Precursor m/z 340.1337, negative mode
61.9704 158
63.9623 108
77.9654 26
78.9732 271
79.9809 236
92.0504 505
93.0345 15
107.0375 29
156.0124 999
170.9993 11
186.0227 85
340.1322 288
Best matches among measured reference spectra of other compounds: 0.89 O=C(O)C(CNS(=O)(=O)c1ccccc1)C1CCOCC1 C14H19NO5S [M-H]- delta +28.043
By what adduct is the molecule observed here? [M-H]-
From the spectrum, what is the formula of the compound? C15H23N3O4S
Precursor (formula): C15H22N3O4S-
MS2 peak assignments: 156.0124 C6H6NO2S-; 92.0504 C6H6N-; 78.9732 HNO2S-
SMILES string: CCN1CCCC1CNC(=O)c1cc(S(N)(=O)=O)ccc1OC
Identify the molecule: Levosulpiride
MS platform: Orbitrap ID-X, MSn scans merged into one pseudo-MS2
Collision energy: stepped or merged NCE 20/30/40/60
